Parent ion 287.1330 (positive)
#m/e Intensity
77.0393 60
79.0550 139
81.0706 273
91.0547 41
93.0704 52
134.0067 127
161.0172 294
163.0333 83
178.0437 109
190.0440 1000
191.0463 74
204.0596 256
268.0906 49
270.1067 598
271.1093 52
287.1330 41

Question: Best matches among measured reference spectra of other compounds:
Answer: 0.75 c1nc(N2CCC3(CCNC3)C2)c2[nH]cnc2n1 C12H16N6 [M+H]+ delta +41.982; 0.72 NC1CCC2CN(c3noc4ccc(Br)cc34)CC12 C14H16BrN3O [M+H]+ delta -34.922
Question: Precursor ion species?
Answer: [M+H]+
Question: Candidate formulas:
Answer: C15H18N4S (+1.8 ppm), C11H23FO5S (+2.4 ppm), C9H20F2N4O2S (-6.2 ppm), C10H24FN2O2PS (-8.0 ppm); 27 CHNOPSFCl formulas within 10 ppm
Question: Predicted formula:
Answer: C15H18N4S
Question: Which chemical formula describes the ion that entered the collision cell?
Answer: C15H19N4S+
Question: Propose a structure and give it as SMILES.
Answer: NC1CCC2CN(c3cncc(-c4cccs4)n3)CC12
Question: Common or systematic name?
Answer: 2-[6-(thiophen-2-yl)pyrazin-2-yl]-octahydrocyclopenta[c]pyrrol-4-amine
Question: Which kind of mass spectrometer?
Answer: Bruker timsTOF Pro 2
Question: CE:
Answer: 40 eV
Question: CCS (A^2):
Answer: 165.5
